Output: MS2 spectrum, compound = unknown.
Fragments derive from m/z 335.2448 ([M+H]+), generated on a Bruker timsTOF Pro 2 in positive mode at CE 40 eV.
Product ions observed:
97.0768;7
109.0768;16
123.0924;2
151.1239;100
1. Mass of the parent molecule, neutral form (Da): 334.2369
2. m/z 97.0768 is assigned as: C5H9N2+
3. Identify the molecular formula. C18H30N4O2
4. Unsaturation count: 6
5. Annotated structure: Cn1cc(CN2CCN(C(=O)C3CCCO3)CC2)c(C(C)(C)C)n1
